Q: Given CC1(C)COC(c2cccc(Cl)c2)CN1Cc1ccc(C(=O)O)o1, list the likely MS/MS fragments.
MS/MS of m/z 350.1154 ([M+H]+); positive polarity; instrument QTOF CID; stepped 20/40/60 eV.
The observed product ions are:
Strong, >30%: 125.024 / 350.116 | Medium, 5-30%: 79.019 / 97.029 / 278.059 | Weak, <5%: 81.035 / 154.042 / 224.085
